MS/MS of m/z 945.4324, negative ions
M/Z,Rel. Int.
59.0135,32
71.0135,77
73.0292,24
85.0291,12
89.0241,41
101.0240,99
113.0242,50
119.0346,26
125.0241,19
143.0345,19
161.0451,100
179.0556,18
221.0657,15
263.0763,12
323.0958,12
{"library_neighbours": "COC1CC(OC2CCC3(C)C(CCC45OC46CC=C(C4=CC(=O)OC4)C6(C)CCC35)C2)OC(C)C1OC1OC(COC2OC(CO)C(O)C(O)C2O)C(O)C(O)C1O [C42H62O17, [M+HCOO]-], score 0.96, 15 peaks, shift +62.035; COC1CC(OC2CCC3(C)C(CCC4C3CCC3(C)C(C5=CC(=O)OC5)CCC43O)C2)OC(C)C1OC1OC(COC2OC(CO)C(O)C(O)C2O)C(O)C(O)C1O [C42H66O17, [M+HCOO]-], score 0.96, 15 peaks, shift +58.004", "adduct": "[M+HCOO]-", "formula": "C44H68O19", "diagnostic_ions": "113.0242 = hexuronic-acid or hexose ring fragment; 59.0135 = acetate or sugar cross-ring ion", "class": "Steroids and steroid derivatives / Steroid lactones", "np_class": "Terpenoids / Steroids / Cardenolides", "name": "challenge-055", "smiles": "COC1CC(OC2CCC3(C)C(CCC4C3CCC3(C)C(C5=CC(=O)OC5)C(OC(C)=O)CC43O)C2)OC(C)C1OC1OC(COC2OC(CO)C(O)C(O)C2O)C(O)C(O)C1O", "instrument": "Orbitrap ID-X", "collision_energy": "30% (normalized)"}
